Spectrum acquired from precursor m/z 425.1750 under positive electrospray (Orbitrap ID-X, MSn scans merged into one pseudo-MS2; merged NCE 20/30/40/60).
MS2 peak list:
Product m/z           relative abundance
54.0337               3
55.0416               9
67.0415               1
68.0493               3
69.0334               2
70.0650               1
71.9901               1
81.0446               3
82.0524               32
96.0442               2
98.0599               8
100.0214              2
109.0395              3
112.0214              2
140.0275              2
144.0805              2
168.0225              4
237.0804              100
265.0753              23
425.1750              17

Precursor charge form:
[M+H]+
Uncharged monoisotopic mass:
424.1681
What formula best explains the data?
C21H24N6O2S
Proposed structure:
c1cccc2c(CCNC(=O)C3CCCN3c3nnc(N4CCCC4=O)s3)c[nH]c12
Annotated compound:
N-[2-(1H-indol-3-yl)ethyl]-1-[5-(2-oxopyrrolidin-1-yl)-1,3,4-thiadiazol-2-yl]pyrrolidine-2-carboxamide
